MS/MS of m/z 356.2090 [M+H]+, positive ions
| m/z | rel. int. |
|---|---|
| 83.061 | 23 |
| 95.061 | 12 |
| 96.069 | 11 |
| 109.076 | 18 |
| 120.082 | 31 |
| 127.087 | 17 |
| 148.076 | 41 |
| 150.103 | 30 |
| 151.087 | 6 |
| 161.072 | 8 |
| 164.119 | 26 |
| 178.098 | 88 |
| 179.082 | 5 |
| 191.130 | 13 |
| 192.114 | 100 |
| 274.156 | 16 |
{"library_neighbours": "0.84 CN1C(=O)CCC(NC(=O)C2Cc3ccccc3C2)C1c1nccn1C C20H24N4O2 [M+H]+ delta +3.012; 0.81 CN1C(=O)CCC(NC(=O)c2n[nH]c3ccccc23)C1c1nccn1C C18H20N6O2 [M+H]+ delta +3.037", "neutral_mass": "355.2008", "candidate_formulas": "C19H25N5O2 (+2.5 ppm), C18H30ClN3O2 (-2.6 ppm), C24H25N3 (-8.8 ppm); 32 CHNOPSFCl formulas within 10 ppm", "formula": "C19H25N5O2", "fragments": "192.114 C10H14N3O+; 178.098 C9H12N3O+; 148.076 C9H10NO+", "rdbe": "10", "name": "N-[(2R,3R)-1-methyl-2-(1-methyl-1H-imidazol-2-yl)-6-oxopiperidin-3-yl]-3-(5-methylpyridin-3-yl)propanamide", "smiles": "C(Cc1cncc(C)c1)C(=O)NC1CCC(=O)N(C)C1c1nccn1C", "instrument": "Bruker timsTOF Pro 2", "collision_energy": "40 eV", "ccs": "181.6"}
